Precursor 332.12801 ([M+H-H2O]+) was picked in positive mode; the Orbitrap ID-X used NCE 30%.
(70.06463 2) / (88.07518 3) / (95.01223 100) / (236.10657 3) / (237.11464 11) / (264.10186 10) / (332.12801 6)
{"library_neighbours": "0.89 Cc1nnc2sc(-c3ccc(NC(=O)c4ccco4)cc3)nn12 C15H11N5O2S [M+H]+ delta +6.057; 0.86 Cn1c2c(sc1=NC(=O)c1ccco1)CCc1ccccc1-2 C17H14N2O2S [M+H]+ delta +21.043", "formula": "C21H19NO4", "fragments": "264.10186 C17H14NO2+, 237.11464 C16H15NO+, 95.01223 C5H3O2+", "smiles": "Cc1ccc(C(=O)C(C)Oc2cccc(NC(=O)c3ccco3)c2)cc1"}
